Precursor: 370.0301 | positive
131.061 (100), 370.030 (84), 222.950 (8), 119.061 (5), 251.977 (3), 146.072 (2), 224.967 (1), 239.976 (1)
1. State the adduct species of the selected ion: [M+H]+
2. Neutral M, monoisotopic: 369.0225
3. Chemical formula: C16H12BrN5O
4. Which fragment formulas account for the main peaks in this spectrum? 222.950 C8H4BrN2O+; 131.061 C8H7N2+; 119.061 C7H7N2+
5. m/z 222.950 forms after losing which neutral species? C8H9N3
6. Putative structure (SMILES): O=C(NCc1ccc2c[nH]nc2c1)c1c[nH]c2ncc(Br)cc12
7. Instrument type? Bruker timsTOF Pro 2
8. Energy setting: 20 eV
9. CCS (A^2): 190.9
